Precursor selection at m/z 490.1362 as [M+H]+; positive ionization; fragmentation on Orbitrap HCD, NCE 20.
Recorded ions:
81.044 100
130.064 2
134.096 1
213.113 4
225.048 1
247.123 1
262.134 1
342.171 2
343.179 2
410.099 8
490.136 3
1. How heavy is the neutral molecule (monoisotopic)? 489.1293
2. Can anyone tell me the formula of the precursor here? C25H24N5O2S2+
3. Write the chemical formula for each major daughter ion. 410.099 C21H20N3O2S2+; 213.113 C12H13N4+; 81.044 C4H5N2+
4. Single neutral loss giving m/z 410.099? C4H4N2
5. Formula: C25H23N5O2S2
6. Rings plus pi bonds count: 17
7. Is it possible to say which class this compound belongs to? Organoheterocyclic compounds > Benzodiazepines > 1,4-benzodiazepines
8. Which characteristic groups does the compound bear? aniline nitrogen, nitrile, sulfonamide, benzene ring, thiophene, imidazole
9. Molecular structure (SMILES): N#Cc1ccc2c(c1)CN(S(=O)(=O)c1cccs1)C(Cc1ccccc1)CN2Cc1cnc[nH]1
